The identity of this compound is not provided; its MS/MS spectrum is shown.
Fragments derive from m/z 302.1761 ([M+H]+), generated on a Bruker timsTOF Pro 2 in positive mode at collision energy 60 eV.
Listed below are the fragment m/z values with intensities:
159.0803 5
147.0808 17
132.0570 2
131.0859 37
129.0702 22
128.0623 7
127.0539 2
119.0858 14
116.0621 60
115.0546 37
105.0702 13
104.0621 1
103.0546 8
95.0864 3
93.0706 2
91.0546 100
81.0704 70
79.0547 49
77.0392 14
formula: C18H23NO3
smiles: Cc1cccc(CC(CNC(=O)C2CC=CCC2)C(=O)O)c1
